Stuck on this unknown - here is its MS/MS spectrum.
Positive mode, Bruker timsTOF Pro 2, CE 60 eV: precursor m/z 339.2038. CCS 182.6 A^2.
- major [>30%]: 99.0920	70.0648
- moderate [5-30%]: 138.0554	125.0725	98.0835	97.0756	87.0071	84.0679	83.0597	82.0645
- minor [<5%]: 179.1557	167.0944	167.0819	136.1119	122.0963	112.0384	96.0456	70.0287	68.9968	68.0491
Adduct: [M+H]+
Fragments: 138.0554 C7H8NO2+; 99.0920 C5H11N2+; 98.0835 C5H10N2+; 97.0756 C5H9N2+; 84.0679 C4H8N2+; 83.0597 C4H7N2+; 82.0645 C5H8N+; 70.0648 C4H8N+
Formula: C16H26N4O4
Groups: carboxylic acid; amide; tertiary amine; piperazine
Smiles: O=C(O)C(C(=O)N1CCN(Cc2noc(CC)n2)CC1)C(C)(C)C
